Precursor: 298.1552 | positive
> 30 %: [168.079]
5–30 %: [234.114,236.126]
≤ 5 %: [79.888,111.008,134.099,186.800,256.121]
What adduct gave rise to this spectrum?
[M+H]+
Top-ranked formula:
C17H19N3O2
Write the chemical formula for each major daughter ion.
234.114 C16H14N2+, 168.079 C12H10N+
The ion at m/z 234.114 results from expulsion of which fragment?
CH6NO2
Translate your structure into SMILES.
O=C(NCc1cccc(-c2ccccn2)c1)C1CC(O)CN1
State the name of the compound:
(2R,4R)-4-hydroxy-N-{[3-(pyridin-2-yl)phenyl]methyl}pyrrolidine-2-carboxamide
Instrument:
Bruker timsTOF Pro 2
Energy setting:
40 eV
Collision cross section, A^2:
237.7
